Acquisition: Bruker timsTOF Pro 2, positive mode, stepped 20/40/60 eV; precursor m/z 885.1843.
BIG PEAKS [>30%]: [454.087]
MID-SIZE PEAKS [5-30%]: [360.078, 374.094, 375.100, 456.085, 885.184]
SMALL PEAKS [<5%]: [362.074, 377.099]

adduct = [2M+Na]+
formula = C20H21N3O4S2
smiles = CC1Cc2cc(-c3csc(CC(=O)NCc4ccco4)n3)ccc2N1S(C)(=O)=O
